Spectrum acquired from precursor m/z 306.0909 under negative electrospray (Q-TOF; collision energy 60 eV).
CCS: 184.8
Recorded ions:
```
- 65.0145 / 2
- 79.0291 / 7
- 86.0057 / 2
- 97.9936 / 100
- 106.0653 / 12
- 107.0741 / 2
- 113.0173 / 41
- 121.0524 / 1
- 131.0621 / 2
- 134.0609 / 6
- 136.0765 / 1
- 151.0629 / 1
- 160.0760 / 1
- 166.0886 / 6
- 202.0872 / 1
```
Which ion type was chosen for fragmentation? [M-H]-. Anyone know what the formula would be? C14H17N3O3S. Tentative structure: CCc1[nH]c(C(=O)Nc2ncc(C)s2)c(C)c1C(=O)OC.
